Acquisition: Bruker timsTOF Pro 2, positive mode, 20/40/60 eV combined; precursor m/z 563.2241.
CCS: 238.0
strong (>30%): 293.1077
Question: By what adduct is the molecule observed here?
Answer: [2M+Na]+
Question: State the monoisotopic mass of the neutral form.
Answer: 270.1180
Question: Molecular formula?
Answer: C13H16F2N2O2
